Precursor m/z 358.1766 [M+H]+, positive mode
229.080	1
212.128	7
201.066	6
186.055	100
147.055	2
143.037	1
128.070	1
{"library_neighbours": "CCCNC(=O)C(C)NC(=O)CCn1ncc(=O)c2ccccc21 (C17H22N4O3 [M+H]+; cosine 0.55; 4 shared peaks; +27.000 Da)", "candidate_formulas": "C19H23N3O4 (+1.3 ppm), C17H25F2N3OS (+1.9 ppm), C15H30F2NO2PS (-2.7 ppm), C14H23F4N3O3 (+5.0 ppm); 24 CHNOPSFCl formulas within 5 ppm", "formula": "C19H23N3O4", "precursor_ion": "C19H24N3O4+", "fragments": "201.066 C11H9N2O2+; 186.055 C11H8NO2+", "smiles": "CCOC(=O)N1CCC(NC(=O)c2c(OC)cnc3ccccc23)CC1", "instrument": "Orbitrap ID-X", "collision_energy": "NCE 30%"}
